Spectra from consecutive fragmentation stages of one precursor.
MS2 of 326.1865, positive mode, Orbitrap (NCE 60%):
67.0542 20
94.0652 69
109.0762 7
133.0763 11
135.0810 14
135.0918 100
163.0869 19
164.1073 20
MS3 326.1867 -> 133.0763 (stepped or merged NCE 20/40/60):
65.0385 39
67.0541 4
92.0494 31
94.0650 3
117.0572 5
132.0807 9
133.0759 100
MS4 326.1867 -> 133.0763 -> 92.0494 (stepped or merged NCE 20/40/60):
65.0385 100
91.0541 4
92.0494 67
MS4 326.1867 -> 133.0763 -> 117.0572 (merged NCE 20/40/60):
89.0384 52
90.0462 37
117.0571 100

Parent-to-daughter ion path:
C19H24N3O2+ -(C11H15NO2)-> C8H9N2+ -(C2H3N)-> C6H6N+
C19H24N3O2+ -(C11H15NO2)-> C8H9N2+ -(H2N)-> C8H7N+
Adduct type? [M+H]+
What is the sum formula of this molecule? C19H23N3O2
Top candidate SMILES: COc1ccc2c(c1)CCN(C(=O)C1CCc3nc(C)[nH]c3C1)C2
